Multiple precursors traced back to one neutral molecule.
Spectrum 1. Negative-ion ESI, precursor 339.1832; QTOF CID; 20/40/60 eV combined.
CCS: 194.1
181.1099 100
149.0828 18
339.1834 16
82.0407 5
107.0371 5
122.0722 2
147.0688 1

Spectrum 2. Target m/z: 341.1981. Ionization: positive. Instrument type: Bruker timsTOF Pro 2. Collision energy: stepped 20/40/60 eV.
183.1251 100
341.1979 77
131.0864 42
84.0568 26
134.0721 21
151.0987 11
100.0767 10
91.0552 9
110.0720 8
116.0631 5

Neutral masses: 340.1905 from 339.1832 as [M-H]-; 340.1908 from 341.1981 as [M+H]+.
{"formula": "C19H24N4O2", "fragments": "from the [M+H]+ precursor, 183.1251 C8H15N4O+, 151.0987 C7H11N4+, 134.0721 C7H8N3+, 131.0864 C10H11+, 84.0568 C3H6N3+", "smiles": "COC1CC(c2nc(C)n[nH]2)N(C(=O)Cc2ccc3c(c2)CCC3)C1"}
